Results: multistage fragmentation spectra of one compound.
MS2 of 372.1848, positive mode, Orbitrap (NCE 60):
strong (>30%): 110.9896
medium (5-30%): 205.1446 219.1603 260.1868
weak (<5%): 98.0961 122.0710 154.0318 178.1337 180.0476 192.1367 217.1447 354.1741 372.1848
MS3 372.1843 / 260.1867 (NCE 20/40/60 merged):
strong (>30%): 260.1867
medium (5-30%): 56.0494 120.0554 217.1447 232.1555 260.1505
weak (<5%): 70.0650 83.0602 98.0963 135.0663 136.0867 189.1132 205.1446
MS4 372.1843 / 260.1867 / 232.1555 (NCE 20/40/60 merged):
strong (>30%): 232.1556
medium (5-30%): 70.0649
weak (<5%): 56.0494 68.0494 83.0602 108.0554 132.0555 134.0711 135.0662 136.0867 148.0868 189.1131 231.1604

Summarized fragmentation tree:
C19H26N5OS+, minus C5H4OS gives C14H22N5+, minus C2H4 gives C12H18N5+
{"adduct": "[M+H]+", "formula": "C19H25N5OS", "smiles": "CC1CCN(c2ccc(N3CCN(C(=O)c4cccs4)CC3)nn2)CC1"}
